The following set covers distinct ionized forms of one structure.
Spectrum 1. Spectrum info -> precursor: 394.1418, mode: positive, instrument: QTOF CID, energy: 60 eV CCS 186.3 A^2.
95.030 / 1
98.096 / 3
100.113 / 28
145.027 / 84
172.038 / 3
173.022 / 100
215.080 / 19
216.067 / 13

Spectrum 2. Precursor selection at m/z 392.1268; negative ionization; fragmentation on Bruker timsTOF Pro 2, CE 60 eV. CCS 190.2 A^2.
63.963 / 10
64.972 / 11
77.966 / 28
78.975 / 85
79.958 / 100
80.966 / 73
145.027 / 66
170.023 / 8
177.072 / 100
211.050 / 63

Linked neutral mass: 393.1345 from 394.1418 as [M+H]+, 393.1341 from 392.1268 as [M-H]-
{"formula": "C16H22F3N3O3S", "fragments": "from the [M-H]- precursor, 211.050 C10H6F3N2-, 145.027 C7H4F3-, 79.958 O3S-, 77.966 NO2S-, 64.972 HO2S-", "smiles": "c1(C(F)(F)F)ccc(C(=O)NCCNS(=O)(=O)N2CCC(C)CC2)cc1"}
